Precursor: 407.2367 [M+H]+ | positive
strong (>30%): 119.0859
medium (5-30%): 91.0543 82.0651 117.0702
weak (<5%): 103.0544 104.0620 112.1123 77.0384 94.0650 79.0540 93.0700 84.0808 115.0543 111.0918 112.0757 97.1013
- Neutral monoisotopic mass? 406.2290
- Deduce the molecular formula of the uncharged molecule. C22H34N2O3S
- Which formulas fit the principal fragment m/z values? 119.0859 C9H11+, 117.0702 C9H9+, 82.0651 C5H8N+
- What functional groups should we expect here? amide; sulfonamide; benzene ring; piperidine
- State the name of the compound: N-cycloheptyl-1-(2,4,6-trimethylbenzenesulfonyl)piperidine-4-carboxamide
- Structure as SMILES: Cc1cc(C)c(S(=O)(=O)N2CCC(C(=O)NC3CCCCCC3)CC2)c(C)c1
- MS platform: Bruker timsTOF Pro 2
- Collision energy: 60 eV
- CCS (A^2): 199.9
